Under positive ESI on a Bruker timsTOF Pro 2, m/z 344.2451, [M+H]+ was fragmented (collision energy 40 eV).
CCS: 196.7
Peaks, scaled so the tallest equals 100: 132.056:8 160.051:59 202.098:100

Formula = C19H29N5O
Smiles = Cc1nc2c(cnn2C(C)C)cc1C(=O)N1CCN(C(C)(C)C)CC1
Name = 1-tert-butyl-4-[6-methyl-1-(propan-2-yl)-1H-pyrazolo[3,4-b]pyridine-5-carbonyl]piperazine
